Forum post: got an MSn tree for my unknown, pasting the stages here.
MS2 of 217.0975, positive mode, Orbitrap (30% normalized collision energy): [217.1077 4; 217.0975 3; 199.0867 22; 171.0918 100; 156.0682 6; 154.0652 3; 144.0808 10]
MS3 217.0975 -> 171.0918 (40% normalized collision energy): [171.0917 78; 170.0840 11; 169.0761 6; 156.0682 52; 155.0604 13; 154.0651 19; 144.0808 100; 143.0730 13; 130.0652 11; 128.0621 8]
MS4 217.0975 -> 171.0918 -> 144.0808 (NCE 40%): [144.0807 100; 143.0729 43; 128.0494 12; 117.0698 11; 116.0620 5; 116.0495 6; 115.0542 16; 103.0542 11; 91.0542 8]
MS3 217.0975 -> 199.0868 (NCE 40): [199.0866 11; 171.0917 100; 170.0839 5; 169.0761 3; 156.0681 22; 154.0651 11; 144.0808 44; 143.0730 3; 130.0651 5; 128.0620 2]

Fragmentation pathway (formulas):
C12H13N2O2+ -(CH2O2)-> C11H11N2+ -(CHN)-> C10H10N+
C12H13N2O2+ -(H2O)-> C12H11N2O+
{"adduct": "[M+H]+", "formula": "C12H12N2O2", "smiles": "Cn1nc(C2CC2C(=O)O)c2ccccc21"}
